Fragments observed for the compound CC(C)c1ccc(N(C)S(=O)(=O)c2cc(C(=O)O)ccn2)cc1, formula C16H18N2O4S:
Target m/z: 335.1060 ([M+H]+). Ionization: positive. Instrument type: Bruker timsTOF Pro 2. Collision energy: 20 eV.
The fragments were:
strong (>30%): 149.1204
medium (5-30%): 271.1444 229.0983 134.0971
weak (<5%): 335.1060
CCS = 255.8
